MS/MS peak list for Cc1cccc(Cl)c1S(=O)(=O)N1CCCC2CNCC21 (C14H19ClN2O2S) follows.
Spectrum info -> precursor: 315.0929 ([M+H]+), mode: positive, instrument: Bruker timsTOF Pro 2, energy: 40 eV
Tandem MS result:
[
96.081 = 100 <C6H10N+>
95.073 = 59 <C6H9N+>
94.066 = 33 <C6H8N+>
84.082 = 29 <C5H10N+>
109.089 = 24 <C7H11N+>
125.016 = 24 <C5H5N2S+>
125.108 = 23 <C7H13N2+>
82.066 = 18 <C5H8N+>
83.073 = 16 <C5H9N+>
80.050 = 16 <C5H6N+>
108.081 = 13 <C7H10N+>
]
CCS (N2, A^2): 164.3
